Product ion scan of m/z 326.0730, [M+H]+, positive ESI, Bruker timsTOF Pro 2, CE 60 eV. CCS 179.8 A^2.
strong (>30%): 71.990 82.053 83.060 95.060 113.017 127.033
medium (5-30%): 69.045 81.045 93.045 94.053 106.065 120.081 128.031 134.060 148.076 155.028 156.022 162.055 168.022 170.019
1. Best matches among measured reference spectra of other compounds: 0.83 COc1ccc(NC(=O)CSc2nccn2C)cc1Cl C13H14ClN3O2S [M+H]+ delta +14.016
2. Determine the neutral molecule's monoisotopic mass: 325.0652
3. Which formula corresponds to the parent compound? C14H16ClN3O2S
4. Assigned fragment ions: 168.022 C8H7ClNO+; 127.033 C5H7N2S+; 113.017 C4H5N2S+; 106.065 C7H8N+; 83.060 C4H7N2+; 82.053 C4H6N2+; 81.045 C4H5N2+; 71.990 C2H2NS+
5. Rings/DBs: 8
6. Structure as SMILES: COc1cc(Cl)c(C)cc1NC(=O)CSc1nccn1C
